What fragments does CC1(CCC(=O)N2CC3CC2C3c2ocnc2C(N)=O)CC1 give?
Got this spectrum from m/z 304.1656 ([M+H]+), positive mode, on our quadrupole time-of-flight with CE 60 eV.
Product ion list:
strong (>30%): 92.0503 [C6H6N+] 106.0294 [C6H4NO+] 134.0244 [C7H4NO2+]
medium (5-30%): 68.0503 [C4H6N+] 77.0393 [C6H5+] 78.0342 [C5H4N+] 80.0512 [C5H6N+] 94.0653 [C6H8N+] 104.0505 [C7H6N+] 110.0242 [C5H4NO2+] 132.0448 [C8H6NO+] 151.0510 [C7H7N2O2+]
